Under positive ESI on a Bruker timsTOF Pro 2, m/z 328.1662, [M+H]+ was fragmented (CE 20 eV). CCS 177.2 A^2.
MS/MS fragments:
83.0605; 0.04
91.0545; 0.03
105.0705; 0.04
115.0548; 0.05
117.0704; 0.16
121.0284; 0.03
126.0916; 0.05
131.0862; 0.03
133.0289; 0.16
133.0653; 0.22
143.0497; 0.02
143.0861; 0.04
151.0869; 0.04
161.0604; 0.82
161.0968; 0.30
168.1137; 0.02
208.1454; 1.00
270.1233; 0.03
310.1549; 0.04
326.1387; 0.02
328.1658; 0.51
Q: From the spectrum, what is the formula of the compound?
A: C18H21N3O3
Q: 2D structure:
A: Cc1cnn(C2C(O)CC2NC(=O)c2ccccc2OC2CC2)c1
Q: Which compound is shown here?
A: 2-cyclopropoxy-N-[(1S,2R,3R)-3-hydroxy-2-(4-methyl-1H-pyrazol-1-yl)cyclobutyl]benzamide
